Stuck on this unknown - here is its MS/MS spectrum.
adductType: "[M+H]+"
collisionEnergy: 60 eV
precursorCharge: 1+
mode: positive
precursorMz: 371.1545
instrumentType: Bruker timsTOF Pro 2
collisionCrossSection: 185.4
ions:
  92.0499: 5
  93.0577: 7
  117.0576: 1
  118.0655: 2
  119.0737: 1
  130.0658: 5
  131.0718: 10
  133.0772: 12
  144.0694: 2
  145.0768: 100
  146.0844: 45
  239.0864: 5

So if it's [M+H]+, the molecule itself is 371.1545 - 1.0073 = 370.1472 Da.
90 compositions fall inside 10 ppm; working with C19H22N4O2S (+2.4 ppm; RDBE 11).
The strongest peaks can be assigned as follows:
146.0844 C9H10N2+, loss of C10H13N2O2S
145.0768 C9H9N2+, loss of C10H14N2O2S
133.0772 C8H9N2+, loss of C11H14N2O2S
131.0718 C9H9N+, loss of C10H14N3O2S
130.0658 C9H8N+, loss of C10H15N3O2S
The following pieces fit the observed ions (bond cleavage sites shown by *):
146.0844 *Cc1cnc2cc(C)ccn12
145.0768 *Cc1cnc2cc(C)ccn12
133.0772 *c1cnc2cc(C)ccn12
131.0718 *CN1CCc2ccc(*)cc21
Everything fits CCNS(=O)(=O)c1ccc2c(c1)N(Cc1cnc3cc(C)ccn13)CC2, a C19H22N4O2S molecule.
